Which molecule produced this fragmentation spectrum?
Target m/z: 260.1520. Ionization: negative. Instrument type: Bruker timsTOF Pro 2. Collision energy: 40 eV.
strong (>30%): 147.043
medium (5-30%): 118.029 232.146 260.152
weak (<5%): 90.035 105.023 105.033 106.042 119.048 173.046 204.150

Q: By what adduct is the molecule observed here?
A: [M-H]-
Q: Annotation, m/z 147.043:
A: C7H5N3O-
Q: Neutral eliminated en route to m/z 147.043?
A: C6H13N2
Q: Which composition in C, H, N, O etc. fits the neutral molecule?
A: C13H19N5O
Q: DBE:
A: 7
Q: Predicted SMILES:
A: CNC1CCCN(Cc2cc(=O)n3nccc3[nH]2)C1
